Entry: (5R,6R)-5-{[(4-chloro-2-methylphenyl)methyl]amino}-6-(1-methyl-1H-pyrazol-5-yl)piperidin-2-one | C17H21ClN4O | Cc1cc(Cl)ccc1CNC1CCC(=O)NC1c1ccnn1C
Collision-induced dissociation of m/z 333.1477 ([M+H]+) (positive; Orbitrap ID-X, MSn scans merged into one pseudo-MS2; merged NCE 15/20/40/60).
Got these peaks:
(51.023; 48)
(77.039; 65)
(78.046; 91)
(95.049; 162)
(95.060; 90)
(103.054; 192)
(104.062; 105)
(105.045; 25)
(139.031; 1000)
(178.097; 43)
(190.097; 50)
(316.122; 152)
(333.148; 55)
